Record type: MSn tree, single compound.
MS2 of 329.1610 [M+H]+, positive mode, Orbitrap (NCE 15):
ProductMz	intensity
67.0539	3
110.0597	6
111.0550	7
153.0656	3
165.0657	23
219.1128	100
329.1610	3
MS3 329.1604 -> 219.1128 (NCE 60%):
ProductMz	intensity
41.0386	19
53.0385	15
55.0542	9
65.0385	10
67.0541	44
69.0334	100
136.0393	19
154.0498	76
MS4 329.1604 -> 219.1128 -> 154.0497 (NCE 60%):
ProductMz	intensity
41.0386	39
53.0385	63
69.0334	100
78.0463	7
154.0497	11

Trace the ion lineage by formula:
C17H21N4O3+ -(C5H6N2O)-> C12H15N2O2+
FORMULA	C17H20N4O3
SMILES	Cc1ccc(OC2CCN(C(=O)c3cc(C4CC4)on3)CC2)nn1
